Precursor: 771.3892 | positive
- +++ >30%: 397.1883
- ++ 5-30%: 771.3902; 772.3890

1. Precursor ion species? [2M+Na]+
2. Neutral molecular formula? C24H26N2O2
3. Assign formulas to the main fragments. 397.1883 C24H26N2NaO2+
4. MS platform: Bruker timsTOF Pro 2
5. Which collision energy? 20 eV
6. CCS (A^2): 291.4
